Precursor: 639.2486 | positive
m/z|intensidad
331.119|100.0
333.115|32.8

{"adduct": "[2M+Na]+", "formula": "C16H21ClN2O2", "instrument": "Bruker timsTOF Pro 2", "collision_energy": "60 eV", "ccs": "247.5"}
